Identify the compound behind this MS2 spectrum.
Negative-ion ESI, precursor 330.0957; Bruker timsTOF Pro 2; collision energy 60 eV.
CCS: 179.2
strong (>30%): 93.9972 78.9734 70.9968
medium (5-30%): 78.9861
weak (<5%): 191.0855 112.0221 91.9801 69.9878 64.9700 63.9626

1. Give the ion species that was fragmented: [M-H]-
2. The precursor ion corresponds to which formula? C13H20N3O3S2-
3. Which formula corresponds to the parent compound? C13H21N3O3S2
4. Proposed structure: N(CC1CCCCN1C(=O)c1sc(C)nc1C)S(C)(=O)=O
